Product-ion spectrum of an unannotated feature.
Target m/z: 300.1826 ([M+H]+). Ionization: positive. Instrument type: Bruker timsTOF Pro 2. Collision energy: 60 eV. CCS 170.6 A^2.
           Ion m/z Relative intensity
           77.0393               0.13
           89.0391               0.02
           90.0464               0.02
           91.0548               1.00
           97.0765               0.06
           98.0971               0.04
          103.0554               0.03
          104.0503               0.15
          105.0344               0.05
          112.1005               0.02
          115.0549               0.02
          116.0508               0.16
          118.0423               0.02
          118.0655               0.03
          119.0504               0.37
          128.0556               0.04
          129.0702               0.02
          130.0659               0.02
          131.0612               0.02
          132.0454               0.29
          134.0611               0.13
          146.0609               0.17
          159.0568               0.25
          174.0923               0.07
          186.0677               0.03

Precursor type [M+H]+; M(neutral) = 300.1826 - 1.0073 = 299.1753 Da.
Tolerance 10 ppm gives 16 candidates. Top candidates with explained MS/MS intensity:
C13H22FN5O2 -1.4 ppm, 65%
C16H21N5O +2.4 ppm, 99%
C14H26N3O2P -3.1 ppm, 65%
C13H25N5OS -8.9 ppm, 65%
Taking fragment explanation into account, C16H21N5O ranks highest (+2.4 ppm; RDBE 9).
Fragment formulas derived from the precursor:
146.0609 C9H8NO+, loss of C7H14N4
132.0454 C8H6NO+, loss of C8H16N4
119.0504 C8H7O+, loss of C8H15N5
116.0508 C8H6N+, loss of C8H16N4O
91.0548 C7H7+, loss of C9H15N5O; benzyl/tropylium
So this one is 3,5-dimethyl-1-{2-[(1H-1,2,4-triazol-1-yl)methyl]benzoyl}piperazine, C16H21N5O, with SMILES CC1CN(C(=O)c2ccccc2Cn2cncn2)CC(C)N1.
